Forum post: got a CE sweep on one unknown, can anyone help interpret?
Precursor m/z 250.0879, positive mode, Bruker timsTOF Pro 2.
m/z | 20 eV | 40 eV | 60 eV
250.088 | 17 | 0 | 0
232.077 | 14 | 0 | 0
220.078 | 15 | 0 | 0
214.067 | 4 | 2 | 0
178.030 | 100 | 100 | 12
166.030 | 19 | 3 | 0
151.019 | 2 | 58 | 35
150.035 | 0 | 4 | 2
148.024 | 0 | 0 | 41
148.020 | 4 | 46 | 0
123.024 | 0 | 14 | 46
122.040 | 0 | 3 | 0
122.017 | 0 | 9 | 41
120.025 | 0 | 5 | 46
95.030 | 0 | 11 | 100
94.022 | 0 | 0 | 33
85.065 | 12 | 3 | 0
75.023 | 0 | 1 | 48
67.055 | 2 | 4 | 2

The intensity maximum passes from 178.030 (C9H5FNO2+) at low energy to 95.030 (C6H4F+) at high energy.
ADDUCT	[M+H]+
FRAGMENTS	232.077 C13H11FNO2+; 220.078 C12H11FNO2+; 178.030 C9H5FNO2+; 166.030 C8H5FNO2+; 151.019 C8H4FO2+; 148.020 C8H3FNO+; 123.024 C7H4FO+; 122.017 C7H3FO+
FORMULA	C13H12FNO3
SMILES	O=C1c2ccc(F)cc2C(=O)N1CC1CCOC1
NAME	5-fluoro-2-[(oxolan-3-yl)methyl]-2,3-dihydro-1H-isoindole-1,3-dione
